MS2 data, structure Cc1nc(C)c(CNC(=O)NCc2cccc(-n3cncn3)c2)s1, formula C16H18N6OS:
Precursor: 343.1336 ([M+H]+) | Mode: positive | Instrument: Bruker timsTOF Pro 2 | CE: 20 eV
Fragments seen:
pk 114.038 100.0 C5H8NS+, pk 126.038 63.3 C6H8NS+, pk 201.078 29.3 C10H9N4O+, pk 218.104 6.8 C10H12N5O+, pk 230.105 6.5 C11H12N5O+, pk 343.135 44.8 C16H19N6OS+
Ion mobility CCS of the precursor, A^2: 169.3
